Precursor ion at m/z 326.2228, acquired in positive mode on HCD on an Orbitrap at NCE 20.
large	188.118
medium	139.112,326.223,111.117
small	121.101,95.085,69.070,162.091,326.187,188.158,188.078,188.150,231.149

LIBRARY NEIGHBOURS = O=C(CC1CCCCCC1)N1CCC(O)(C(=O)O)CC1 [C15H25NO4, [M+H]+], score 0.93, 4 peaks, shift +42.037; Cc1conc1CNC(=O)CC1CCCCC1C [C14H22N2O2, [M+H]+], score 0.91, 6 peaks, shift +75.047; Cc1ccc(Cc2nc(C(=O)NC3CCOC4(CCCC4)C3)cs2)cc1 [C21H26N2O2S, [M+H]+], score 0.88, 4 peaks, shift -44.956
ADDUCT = [M+H]+
FORMULA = C20H27N3O
SMILES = CC1CCCCC1CC(=O)N1CCC(C#N)(c2ccccn2)CC1
